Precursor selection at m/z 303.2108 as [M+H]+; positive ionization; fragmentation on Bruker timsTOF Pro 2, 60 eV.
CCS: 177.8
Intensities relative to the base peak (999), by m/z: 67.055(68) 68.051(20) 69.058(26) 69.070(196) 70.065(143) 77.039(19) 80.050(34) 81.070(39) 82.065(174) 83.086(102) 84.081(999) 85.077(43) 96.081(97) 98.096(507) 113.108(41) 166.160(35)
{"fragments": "98.096 C6H12N+; 96.081 C6H10N+; 84.081 C5H10N+; 83.086 C6H11+; 82.065 C5H8N+; 70.065 C4H8N+; 69.070 C5H9+; 67.055 C5H7+", "formula": "C15H30N2O2S", "smiles": "CS(=O)(=O)NC1CCCN(CCC2CCCCCC2)C1"}
